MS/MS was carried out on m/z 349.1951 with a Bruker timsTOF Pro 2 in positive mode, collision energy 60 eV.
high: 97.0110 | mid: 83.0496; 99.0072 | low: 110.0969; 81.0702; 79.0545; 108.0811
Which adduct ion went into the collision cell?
[M+H]+
Elemental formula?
C19H28N2O2S
RDBE:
7
Identify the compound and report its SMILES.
O=C(CCC1CCOC1)N(Cc1ccsc1)C1CC12CCNCC2
